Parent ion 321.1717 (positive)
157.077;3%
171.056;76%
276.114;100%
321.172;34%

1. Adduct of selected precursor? [M+H]+
2. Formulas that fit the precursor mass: C16H29FOS2 (+0.1 ppm), C19H20N4O (+2.2 ppm), C18H25ClN2O (-3.5 ppm), C10H23F3N4O4 (-8.5 ppm); 30 CHNOPSFCl formulas within 10 ppm
3. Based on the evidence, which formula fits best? C19H20N4O
4. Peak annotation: 276.114 C17H14N3O+; 171.056 C10H7N2O+
5. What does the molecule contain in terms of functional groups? amide; tertiary amine; benzene ring; pyrazole
6. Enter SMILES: CN(C)Cc1ccccc1NC(=O)c1ccccc1-n1cccn1
7. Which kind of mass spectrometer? Bruker timsTOF Pro 2
8. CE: 20 eV
9. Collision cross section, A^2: 172.6
